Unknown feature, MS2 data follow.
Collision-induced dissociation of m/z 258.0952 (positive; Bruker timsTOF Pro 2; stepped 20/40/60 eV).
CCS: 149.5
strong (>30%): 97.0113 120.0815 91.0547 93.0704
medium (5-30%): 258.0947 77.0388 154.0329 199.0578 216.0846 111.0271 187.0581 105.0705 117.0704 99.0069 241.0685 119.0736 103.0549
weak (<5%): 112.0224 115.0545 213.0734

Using [M+H-CH3OH]+, the arithmetic 258.0952 + 31.0189 gives 289.1141 Da for M.
The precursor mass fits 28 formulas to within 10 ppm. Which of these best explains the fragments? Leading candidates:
C16H19NO2S +1.7 ppm, 98%
C13H20FNO3S -2.3 ppm, 96%
C9H16FN7OS +7.0 ppm, 93%
C16H19NO2S is favoured by the fragmentation data (+1.7 ppm; RDBE 8).
Given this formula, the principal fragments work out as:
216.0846 C13H14NS+, loss of C2H2O
154.0329 C7H8NOS+, loss of C8H8
120.0815 C8H10N+, loss of C7H6OS
111.0271 C6H7S+, loss of C9H9NO
105.0705 C8H9+, loss of C7H7NOS
97.0113 C5H5S+, loss of C10H11NO
93.0704 C7H9+, loss of C8H7NOS
91.0547 C7H7+, loss of C8H9NOS; benzyl/tropylium
77.0388 C6H5+, loss of C9H11NOS; phenyl
Which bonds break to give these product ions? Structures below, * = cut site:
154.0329 *NC(=O)CCc1cccs1
120.0815 *Cc1ccc(CN*)cc1
111.0271 *CCc1cccs1
105.0705 *Cc1ccc(C*)cc1
The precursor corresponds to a C16H19NO2S species with structure COCc1ccc(CNC(=O)CCc2cccs2)cc1.
